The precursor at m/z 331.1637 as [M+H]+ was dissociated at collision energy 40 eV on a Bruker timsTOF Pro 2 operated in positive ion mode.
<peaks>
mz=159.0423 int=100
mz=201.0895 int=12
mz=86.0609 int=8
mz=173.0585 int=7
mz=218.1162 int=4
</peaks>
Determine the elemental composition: C16H21F3N2O2. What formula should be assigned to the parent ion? C16H22F3N2O2+. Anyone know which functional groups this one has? amide, benzene ring, trifluoromethyl. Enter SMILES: CC(=O)NC(C)C(=O)NCC(C)(C)c1cccc(C(F)(F)F)c1.
